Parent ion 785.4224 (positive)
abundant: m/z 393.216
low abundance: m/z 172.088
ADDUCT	[2M+H]+
FORMULA	C20H24N8O
PRECURSOR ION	C40H49N16O2+
FRAGMENTS	393.216 C20H25N8O+
GROUPS	amide, pyridine, pyrazole
SMILES	C1c2cnn(-c3ccccn3)c2CC(C)(C)CN1C(=O)c1nc2n(n1)CCCN2
INSTRUMENT	Bruker timsTOF Pro 2
COLLISION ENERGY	40 eV
CCS	262.5
